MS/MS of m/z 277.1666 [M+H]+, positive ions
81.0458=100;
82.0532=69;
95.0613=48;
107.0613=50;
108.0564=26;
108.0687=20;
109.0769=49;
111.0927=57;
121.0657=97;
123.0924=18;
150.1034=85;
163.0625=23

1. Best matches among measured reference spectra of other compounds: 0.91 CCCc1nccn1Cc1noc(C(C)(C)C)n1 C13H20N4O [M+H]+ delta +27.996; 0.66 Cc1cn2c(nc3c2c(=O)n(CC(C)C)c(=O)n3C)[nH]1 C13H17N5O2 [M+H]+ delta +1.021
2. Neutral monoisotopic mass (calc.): 276.1586
3. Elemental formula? C14H20N4O2
4. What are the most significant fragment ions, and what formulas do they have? 163.0625 C7H7N4O+, 111.0927 C6H11N2+, 109.0769 C6H9N2+, 108.0687 C6H8N2+, 107.0613 C6H7N2+, 95.0613 C5H7N2+, 82.0532 C4H6N2+, 81.0458 C4H5N2+
5. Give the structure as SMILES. CCCc1nccn1Cc1noc(C2CCOCC2)n1
6. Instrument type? Bruker timsTOF Pro 2
7. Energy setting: 60 eV
8. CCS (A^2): 170.0
